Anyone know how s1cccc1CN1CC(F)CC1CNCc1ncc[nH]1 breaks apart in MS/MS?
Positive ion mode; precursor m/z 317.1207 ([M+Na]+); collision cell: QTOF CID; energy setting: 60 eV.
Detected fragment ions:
mz 68.050 intens 7
mz 69.045 intens 2
mz 78.034 intens 11
mz 80.050 intens 6
mz 82.040 intens 5
mz 82.065 intens 6
mz 83.048 intens 4
mz 84.056 intens 3
mz 95.061 intens 9
mz 96.056 intens 12
mz 107.048 intens 4
mz 120.056 intens 9
mz 122.072 intens 100
mz 124.087 intens 2
mz 125.016 intens 2
mz 165.114 intens 3
CCS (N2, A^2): 176.0
